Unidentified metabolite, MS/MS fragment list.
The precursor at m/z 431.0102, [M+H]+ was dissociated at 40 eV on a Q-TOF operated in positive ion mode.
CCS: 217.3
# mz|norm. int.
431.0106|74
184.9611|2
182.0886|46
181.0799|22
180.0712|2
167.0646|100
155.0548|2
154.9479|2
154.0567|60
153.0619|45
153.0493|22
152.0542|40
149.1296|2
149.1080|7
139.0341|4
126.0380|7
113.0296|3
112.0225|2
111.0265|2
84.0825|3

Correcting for [M+H]+, the parent compound comes out at 431.0102 - 1.0073 = 430.0029 Da.
The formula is C16H19BrN2O3S2 (+2.0 ppm, RDBE 8).
Interpretation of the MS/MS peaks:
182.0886 C9H14N2S+, loss of C7H6BrO3S
181.0799 C9H13N2S+, loss of C7H7BrO3S
167.0646 C8H11N2S+, loss of C8H9BrO3S
154.0567 C7H10N2S+, loss of C9H10BrO3S
153.0619 C8H11NS+, loss of C8H9BrNO3S
153.0493 C7H9N2S+, loss of C9H11BrO3S
152.0542 C8H10NS+, loss of C8H10BrNO3S
139.0341 C6H7N2S+, loss of C10H13BrO3S
126.0380 C6H8NS+, loss of C10H12BrNO3S
For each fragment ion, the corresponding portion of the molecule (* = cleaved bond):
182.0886 *N(C)C1CCCc2nc(C)sc21
181.0799 *N(C)C1CCCc2nc(C)sc21
153.0619 *C1CCCc2nc(C)sc21
152.0542 *C1CCCc2nc(C)sc21
Identified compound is 4-bromo-3-methoxy-N-methyl-N-(2-methyl-4,5,6,7-tetrahydro-1,3-benzothiazol-7-yl)benzene-1-sulfonamide; C16H19BrN2O3S2; Cc1nc2c(s1)C(N(C)S(=O)(=O)c1ccc(Br)c(OC)c1)CCC2
